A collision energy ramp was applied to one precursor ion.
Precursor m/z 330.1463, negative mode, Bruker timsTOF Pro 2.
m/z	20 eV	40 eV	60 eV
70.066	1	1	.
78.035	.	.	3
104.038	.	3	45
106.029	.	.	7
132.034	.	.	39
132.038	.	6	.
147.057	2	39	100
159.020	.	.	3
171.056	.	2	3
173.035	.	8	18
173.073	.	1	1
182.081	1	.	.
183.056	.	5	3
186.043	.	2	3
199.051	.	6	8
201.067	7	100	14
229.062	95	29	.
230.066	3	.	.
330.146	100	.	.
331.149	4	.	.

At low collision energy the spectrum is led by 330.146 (C17H20N3O4-); at high energy, 147.057 (C8H7N2O-) takes over.
ADDUCT	[M-H]-
FRAGMENTS	229.062 C12H9N2O3-, 201.067 C11H9N2O2-, 173.035 C9H5N2O2-, 147.057 C8H7N2O-, 132.034 C7H4N2O-, 104.038 C6H4N2-
FORMULA	C17H21N3O4
SMILES	Cc1nc2cc(NC(=O)CCC(=O)N3CCCOCC3)ccc2o1
